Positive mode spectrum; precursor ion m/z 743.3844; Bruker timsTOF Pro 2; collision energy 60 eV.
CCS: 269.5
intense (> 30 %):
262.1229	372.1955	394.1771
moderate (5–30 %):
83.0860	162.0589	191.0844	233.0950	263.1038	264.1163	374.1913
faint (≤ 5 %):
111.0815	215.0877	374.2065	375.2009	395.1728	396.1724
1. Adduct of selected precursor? [2M+H]+
2. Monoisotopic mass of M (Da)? 371.1879
3. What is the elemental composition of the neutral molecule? C17H29N3O4S
4. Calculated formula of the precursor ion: C34H59N6O8S2+
5. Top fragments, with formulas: 372.1955 C17H30N3O4S+, 233.0950 C9H17N2O3S+, 162.0589 C6H12NO2S+
6. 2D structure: C1CCCC(C(=O)N2CC(C(=O)NCC3CCN(S(C)(=O)=O)C3)C2)C1
7. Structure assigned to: 1-cyclohexanecarbonyl-N-[(1-methanesulfonylpyrrolidin-3-yl)methyl]azetidine-3-carboxamide
